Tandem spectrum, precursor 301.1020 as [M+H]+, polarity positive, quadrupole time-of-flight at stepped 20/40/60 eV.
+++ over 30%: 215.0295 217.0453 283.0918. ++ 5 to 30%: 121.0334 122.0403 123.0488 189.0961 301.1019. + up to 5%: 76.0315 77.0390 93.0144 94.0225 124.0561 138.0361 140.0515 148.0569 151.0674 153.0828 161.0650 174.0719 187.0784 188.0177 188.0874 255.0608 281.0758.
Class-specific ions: 77.0390 = phenyl. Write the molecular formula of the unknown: C13H17FN2O3S. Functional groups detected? alcohol; aniline nitrogen; sulfonamide; benzene ring; pyrrolidine; aryl fluoride. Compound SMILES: CNS(=O)(=O)c1ccc(N2CC(O)C3(CC3)C2)c(F)c1. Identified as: 3-fluoro-4-{7-hydroxy-5-azaspiro[2.4]heptan-5-yl}-N-methylbenzene-1-sulfonamide.
